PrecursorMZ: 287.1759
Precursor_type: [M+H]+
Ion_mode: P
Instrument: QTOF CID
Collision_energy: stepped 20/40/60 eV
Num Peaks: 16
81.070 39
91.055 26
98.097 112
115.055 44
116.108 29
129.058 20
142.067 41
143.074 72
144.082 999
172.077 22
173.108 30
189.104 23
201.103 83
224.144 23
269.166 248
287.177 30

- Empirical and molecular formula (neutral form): C17H22N2O2
- Title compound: N-{[(1S,2R)-2-hydroxycyclopentyl]methyl}-2-(7-methyl-1H-indol-3-yl)acetamide
- Molecular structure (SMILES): Cc1cccc2c(CC(=O)NCC3CCCC3O)c[nH]c12
